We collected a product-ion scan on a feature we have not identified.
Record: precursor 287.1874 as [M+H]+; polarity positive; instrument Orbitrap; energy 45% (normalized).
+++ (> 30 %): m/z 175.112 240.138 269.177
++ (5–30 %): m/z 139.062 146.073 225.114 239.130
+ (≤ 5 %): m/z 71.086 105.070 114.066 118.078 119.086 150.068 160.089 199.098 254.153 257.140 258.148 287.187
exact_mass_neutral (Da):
286.1794
Best-matching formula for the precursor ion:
C16H23N4O+
Interpreted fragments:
269.177 C16H21N4+; 175.112 C12H15O+; 146.073 C10H10O+
Give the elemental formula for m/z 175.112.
C12H15O+
Losses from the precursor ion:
H2O (water) to 269.177
What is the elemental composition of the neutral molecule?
C16H22N4O
Unsaturation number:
8
Predicted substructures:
amide, benzene ring
Structure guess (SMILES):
CCC(C)(C)c1ccc(C(=O)Nc2nc(C)n(C)n2)cc1
Substance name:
N-(1,5-dimethyl-1H-1,2,4-triazol-3-yl)-4-(2-methylbutan-2-yl)benzamide
